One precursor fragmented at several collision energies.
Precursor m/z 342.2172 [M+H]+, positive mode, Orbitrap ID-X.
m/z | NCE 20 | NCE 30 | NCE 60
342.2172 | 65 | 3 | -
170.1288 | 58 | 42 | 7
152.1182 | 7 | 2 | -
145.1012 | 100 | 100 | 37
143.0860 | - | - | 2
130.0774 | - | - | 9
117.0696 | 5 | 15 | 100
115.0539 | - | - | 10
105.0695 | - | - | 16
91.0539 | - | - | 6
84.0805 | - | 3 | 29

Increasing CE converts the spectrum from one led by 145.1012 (C11H13+) to one led by 117.0696 (C9H9+).
{"fragments": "170.1288 C8H16N3O+; 145.1012 C11H13+; 117.0696 C9H9+; 115.0539 C9H7+; 105.0695 C8H9+; 84.0805 C5H10N+", "formula": "C20H27N3O2", "smiles": "Cc1ccccc1C1(C(=O)N2CCCC(N3CCNC3=O)C2)CCC1"}
